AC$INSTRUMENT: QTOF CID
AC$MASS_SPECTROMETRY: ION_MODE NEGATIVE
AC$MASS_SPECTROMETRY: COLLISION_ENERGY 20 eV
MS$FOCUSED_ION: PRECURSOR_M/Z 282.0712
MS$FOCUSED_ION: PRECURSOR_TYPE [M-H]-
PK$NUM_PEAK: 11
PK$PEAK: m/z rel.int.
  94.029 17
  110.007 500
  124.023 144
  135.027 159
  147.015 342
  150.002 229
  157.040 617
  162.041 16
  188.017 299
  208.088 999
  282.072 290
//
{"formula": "C15H13N3OS", "smiles": "N#CCc1ccc(NC(=O)CSc2ccccn2)cc1", "name": "N-[4-(cyanomethyl)phenyl]-2-(pyridin-2-ylsulfanyl)acetamide"}
